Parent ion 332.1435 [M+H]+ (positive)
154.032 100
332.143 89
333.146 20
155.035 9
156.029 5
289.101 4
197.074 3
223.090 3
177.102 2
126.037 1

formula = C17H21N3O2S
rdbe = 9
smiles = CC(C)c1ncsc1C(=O)N1CCN(c2ccccc2O)CC1
instrument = Bruker timsTOF Pro 2
collision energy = 20 eV
ccs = 182.5
